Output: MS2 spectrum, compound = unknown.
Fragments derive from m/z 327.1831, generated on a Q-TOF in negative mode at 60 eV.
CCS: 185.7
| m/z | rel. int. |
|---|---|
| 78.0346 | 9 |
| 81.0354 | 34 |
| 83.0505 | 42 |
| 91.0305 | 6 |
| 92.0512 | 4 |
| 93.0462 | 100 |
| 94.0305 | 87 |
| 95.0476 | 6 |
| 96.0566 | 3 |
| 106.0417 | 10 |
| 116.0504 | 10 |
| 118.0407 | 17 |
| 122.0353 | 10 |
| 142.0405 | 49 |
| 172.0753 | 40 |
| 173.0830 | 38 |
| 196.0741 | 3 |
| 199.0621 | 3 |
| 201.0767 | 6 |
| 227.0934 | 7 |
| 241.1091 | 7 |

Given [M-H]-, one obtains M = 327.1831 + 1.0073 = 328.1904 Da.
30 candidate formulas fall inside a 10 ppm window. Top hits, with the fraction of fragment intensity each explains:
C18H24N4O2 +1.4 ppm, 100%
C11H21FN10O +6.1 ppm, 90%
C14H20N10 +9.6 ppm, 93%
Assigning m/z 81.0354 as C5H5O- works for C18H24N4O2; the same peak has no subformula in C14H20N10.
Chosen: C18H24N4O2. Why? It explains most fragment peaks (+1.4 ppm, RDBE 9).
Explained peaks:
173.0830 C9H9N4-, loss of C9H14O2
142.0405 C8H4N3-, loss of C10H19NO2
122.0353 C5H4N3O-, loss of C13H19NO
106.0417 C5H4N3-, loss of C13H19NO2
94.0305 C5H4NO-, loss of C13H19N3O
83.0505 C5H7O-, loss of C13H16N4O
81.0354 C5H5O-, loss of C13H18N4O
Putative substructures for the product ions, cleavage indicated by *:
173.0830 *Nc1cc(C)nn1-c1ccncc1
142.0405 *c1cc(*)n(-c2ccncc2)n1
122.0353 *C(=O)Nc1cc(C)nn1*
83.0505 *OC1CCCC1
Correct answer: CCC(OC1CCCC1)C(=O)Nc1cc(C)nn1-c1ccncc1 with formula C18H24N4O2
